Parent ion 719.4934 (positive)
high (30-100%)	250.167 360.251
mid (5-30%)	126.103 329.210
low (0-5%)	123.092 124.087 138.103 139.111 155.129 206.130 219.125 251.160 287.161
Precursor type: [2M+H]+
Formula: C18H29N7O
What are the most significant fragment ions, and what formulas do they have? 360.251 C18H30N7O+, 329.210 C17H25N6O+, 250.167 C12H20N5O+, 219.125 C11H15N4O+, 206.130 C11H16N3O+, 155.129 C7H15N4+, 126.103 C6H12N3+
Assigned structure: C(CC)n1c(C)nnc1CNC1CC(=O)N(C)C1c1c(C)nn(C)c1C
Which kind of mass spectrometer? Bruker timsTOF Pro 2
Collision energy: stepped 20/40/60 eV
CCS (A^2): 266.2
